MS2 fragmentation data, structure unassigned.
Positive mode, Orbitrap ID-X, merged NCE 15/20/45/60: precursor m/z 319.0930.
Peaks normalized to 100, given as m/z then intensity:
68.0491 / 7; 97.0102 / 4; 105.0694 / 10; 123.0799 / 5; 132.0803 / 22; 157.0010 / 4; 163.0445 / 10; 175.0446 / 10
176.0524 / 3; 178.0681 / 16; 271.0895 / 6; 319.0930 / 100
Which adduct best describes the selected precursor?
[M+H]+
Q: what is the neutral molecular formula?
C16H18N2OS2
Annotated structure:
CSc1nc2c(c(=O)n1-c1cc(C)cc(C)c1)SC(C)C2
